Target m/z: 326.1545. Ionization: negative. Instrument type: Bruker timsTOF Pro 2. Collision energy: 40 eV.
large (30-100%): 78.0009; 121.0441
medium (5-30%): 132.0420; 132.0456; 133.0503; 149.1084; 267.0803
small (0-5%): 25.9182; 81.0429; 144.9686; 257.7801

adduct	[M-H]-
neutral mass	327.1617
candidate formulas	C15H25N3O3S (+0.3 ppm), C16H18FN7 (+3.1 ppm), C15H28ClF2NS (+5.7 ppm), C13H24F3N3OS (+7.8 ppm); 35 CHNOPSFCl formulas within 10 ppm
formula	C15H25N3O3S
fragments	267.0803 C12H15N2O3S-, 121.0441 C3H9N2OS-, 78.0009 CH4NOS-
smiles	CC(C)C(O)C(=O)Nc1ccc(CN=S(C)(=O)N(C)C)cc1
